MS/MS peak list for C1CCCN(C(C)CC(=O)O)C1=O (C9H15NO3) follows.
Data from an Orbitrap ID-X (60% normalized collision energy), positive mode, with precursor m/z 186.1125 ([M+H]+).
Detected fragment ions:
55.054   0.18 [C4H7+]
56.050   0.51 [C3H6N+]
58.065   0.18 [C3H8N+]
69.034   0.59 [C4H5O+]
70.065   0.19 [C4H8N+]
82.065   0.18 [C5H8N+]
98.097   0.88 [C6H12N+]
100.076   1.00 [C5H10NO+]
